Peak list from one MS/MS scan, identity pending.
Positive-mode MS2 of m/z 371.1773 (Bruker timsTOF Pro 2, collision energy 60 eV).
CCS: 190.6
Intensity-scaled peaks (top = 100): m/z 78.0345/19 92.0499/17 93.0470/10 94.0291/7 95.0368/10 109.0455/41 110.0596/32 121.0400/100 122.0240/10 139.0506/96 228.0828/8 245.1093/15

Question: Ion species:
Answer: [M+H]+
Question: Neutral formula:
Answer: C21H23FN2O3
Question: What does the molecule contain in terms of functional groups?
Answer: amide, benzene ring, pyridine, aryl fluoride
Question: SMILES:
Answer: O=C(NC1(Cc2cccc(F)c2)CCC1)c1ccnc(OC2CCOC2)c1
